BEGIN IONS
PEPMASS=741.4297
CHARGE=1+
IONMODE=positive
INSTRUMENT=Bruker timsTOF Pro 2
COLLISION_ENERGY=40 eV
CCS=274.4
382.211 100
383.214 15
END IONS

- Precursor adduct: [2M+Na]+
- Neutral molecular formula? C20H29N3O3
- Formula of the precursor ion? C40H58N6NaO6+
- Label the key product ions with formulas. 382.211 C20H29N3NaO3+
